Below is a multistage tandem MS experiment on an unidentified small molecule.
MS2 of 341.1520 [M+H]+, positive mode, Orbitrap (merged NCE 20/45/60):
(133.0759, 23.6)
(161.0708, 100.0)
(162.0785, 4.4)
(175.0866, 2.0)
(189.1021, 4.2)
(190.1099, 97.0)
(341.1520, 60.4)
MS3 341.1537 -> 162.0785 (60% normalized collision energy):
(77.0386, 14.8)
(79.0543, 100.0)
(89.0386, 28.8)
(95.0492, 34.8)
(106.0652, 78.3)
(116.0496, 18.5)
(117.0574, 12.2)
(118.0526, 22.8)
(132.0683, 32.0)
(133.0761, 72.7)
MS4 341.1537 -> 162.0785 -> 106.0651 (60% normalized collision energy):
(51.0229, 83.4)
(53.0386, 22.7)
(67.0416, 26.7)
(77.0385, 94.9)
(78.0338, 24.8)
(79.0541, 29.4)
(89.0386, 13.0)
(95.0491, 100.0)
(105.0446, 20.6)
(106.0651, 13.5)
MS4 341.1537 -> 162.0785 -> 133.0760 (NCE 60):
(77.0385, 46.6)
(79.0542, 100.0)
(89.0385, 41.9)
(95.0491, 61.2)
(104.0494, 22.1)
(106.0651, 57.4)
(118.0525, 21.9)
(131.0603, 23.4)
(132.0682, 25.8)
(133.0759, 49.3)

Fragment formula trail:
C16H25N2O4S+ -(C7H15O3S)-> C9H10N2O+ -(C2H2NO)-> C7H8N+
C16H25N2O4S+ -(C7H15O3S)-> C9H10N2O+ -(CHO)-> C8H9N2+
{"formula": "C16H24N2O4S", "smiles": "CCN1C(=O)CCc2cc(NS(=O)(=O)CCOC(C)C)ccc21"}
